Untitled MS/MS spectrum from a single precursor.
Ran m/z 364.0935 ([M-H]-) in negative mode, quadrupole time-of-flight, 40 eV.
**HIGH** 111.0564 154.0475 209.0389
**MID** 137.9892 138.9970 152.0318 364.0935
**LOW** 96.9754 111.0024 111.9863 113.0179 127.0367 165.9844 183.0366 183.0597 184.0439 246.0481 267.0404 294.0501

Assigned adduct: [M-H]-. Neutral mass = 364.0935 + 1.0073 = 365.1008 Da.
116 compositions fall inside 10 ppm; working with C17H17F2N3O2S (-0.5 ppm; RDBE 10).
Fragment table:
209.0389 C9H9N2O2S-, loss of C8H7F2N
154.0475 C8H6F2N-, loss of C9H10N2O2S
152.0318 C8H4F2N-, loss of C9H12N2O2S
138.9970 C5H3N2OS-, loss of C12H13F2NO
137.9892 C5H2N2OS-, loss of C12H14F2NO
111.0024 C4H3N2S-, loss of C13H13F2NO2
Fragments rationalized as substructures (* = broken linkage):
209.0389 *C(=O)Cc1csc(NC(=O)C(C)C)n1
154.0475 *N1CCc2c(F)cc(F)cc21
152.0318 *N1CCc2c(F)cc(F)cc21
111.0024 *Cc1csc(N*)n1
Verdict: CC(C)C(=O)Nc1nc(CC(=O)N2CCc3c(F)cc(F)cc32)cs1 (formula C17H17F2N3O2S).
